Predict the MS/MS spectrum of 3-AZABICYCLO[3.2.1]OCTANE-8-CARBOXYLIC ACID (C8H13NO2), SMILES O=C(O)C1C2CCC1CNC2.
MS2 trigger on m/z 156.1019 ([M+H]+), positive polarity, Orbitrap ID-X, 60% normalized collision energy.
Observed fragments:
medium, 5-30%: 79.0538, 91.0538, 95.0488, 93.0695, 67.0539, 138.0910, 110.0960, 44.0493, 156.1015, 55.0540, 95.0852
tall, >30%: 81.0695
